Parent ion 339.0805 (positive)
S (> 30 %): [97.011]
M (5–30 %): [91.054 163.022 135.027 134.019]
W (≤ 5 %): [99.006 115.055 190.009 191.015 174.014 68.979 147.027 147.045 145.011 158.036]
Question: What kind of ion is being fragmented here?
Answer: [M+H]+
Question: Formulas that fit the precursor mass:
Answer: C18H12ClFN4 (-0.7 ppm), C18H14N2O3S (+2.1 ppm), C13H21Cl2N2O2P (+4.3 ppm), C15H18N2O3S2 (-7.9 ppm), C15H15F5OS (-9.3 ppm); 109 CHNOPSFCl formulas within 10 ppm
Question: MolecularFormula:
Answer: C18H14N2O3S
Question: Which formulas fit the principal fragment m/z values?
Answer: 97.011 C5H5S+; 91.054 C7H7+
Question: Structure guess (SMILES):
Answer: N#Cc1cccc(OCc2ccoc2C(=O)NCc2ccsc2)c1
Question: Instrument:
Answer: Bruker timsTOF Pro 2
Question: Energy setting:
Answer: 60 eV
Question: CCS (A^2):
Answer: 185.6
